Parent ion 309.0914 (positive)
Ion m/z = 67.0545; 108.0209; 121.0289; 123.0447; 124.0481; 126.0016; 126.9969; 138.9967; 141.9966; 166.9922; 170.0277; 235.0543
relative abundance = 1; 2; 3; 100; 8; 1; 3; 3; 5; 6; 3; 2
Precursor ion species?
[M+H]+
Mass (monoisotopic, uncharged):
308.0831
Formula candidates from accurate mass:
C14H16N2O4S (+3.4 ppm), C11H14F2N2O6 (+6.9 ppm), C8H19Cl2FN4O3 (+7.5 ppm), C7H8F4N10 (-9.2 ppm), C18H8N6 (+10.0 ppm); 66 CHNOPSFCl formulas within 10 ppm
Formula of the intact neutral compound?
C14H16N2O4S
Which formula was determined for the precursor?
C14H17N2O4S+
Structure, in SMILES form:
CCOC(=O)c1csc(CNC(=O)c2ccc(CC)o2)n1
Instrument:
Bruker timsTOF Pro 2
Energy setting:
40 eV
CCS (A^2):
173.4
